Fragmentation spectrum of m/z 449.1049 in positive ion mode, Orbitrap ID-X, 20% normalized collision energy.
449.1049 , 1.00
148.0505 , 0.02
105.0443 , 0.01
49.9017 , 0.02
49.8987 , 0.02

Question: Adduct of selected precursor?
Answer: [M+H]+
Question: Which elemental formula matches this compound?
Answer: C20H21ClN4O4S
Question: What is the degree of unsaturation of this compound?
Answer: 12
Question: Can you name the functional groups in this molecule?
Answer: methoxy, sulfonamide, benzene ring, pyridine, aryl chloride
Question: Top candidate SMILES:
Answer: n1ccc(-c2noc(C3(NS(=O)(=O)c4cc(Cl)ccc4OC)CCCCC3)n2)cc1
